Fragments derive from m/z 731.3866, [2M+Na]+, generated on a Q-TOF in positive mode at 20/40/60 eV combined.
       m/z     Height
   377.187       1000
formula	C18H30N2O3S
